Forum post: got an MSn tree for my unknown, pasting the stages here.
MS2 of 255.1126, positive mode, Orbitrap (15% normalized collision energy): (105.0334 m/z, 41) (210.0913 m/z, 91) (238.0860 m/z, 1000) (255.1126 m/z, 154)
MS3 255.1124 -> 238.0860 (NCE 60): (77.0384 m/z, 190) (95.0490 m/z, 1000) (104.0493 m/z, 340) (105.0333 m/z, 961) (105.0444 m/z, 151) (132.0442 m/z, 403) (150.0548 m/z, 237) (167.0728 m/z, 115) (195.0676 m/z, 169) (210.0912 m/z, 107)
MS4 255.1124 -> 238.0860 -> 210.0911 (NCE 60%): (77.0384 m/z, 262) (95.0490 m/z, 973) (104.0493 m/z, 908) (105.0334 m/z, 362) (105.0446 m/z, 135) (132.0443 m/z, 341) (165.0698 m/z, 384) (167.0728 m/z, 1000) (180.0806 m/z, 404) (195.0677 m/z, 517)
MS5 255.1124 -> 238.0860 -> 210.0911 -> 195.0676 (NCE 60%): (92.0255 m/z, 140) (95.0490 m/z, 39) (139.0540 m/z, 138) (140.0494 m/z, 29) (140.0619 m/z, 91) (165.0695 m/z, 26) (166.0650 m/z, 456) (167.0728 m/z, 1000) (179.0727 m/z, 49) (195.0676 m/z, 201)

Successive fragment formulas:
C15H15N2O2+ -(H3N)-> C15H12NO2+ -(CO)-> C14H12NO+ -(CH3)-> C13H9NO+
{"adduct": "[M+H]+", "formula": "C15H14N2O2", "class": "Benzophenones", "smiles": "NC(=O)Cc1cccc(C(=O)c2ccccc2)c1N", "name": "Nepafenac"}
